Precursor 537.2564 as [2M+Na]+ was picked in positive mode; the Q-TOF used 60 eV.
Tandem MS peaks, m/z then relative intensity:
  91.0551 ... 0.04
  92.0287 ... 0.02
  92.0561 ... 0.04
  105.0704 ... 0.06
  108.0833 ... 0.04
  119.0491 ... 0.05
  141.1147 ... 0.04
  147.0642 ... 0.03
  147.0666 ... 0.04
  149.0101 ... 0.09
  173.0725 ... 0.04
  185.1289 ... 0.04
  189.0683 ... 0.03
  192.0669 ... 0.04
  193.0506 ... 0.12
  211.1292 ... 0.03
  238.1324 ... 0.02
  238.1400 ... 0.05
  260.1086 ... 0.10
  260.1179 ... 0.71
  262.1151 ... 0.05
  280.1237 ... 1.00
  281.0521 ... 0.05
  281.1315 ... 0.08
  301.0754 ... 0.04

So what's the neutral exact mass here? 257.1340
Elemental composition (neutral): C12H17F2N3O
Peak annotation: 280.1237 C12H17F2N3NaO+
Structure, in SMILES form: O=C(c1c[nH]nc1C(F)F)N1CCCCCCC1
